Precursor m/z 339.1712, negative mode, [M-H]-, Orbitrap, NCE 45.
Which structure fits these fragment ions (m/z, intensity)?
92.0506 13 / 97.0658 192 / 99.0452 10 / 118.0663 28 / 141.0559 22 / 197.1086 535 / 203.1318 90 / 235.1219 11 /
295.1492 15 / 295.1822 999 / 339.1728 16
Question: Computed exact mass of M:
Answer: 340.1787
Question: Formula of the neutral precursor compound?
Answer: C20H24N2O3
Question: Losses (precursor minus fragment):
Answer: CO2 (carbon dioxide) to 295.1822
Question: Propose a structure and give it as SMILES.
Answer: CC(C)(CC(=O)O)CC(=O)Nc1cccc(CCc2ccncc2)c1
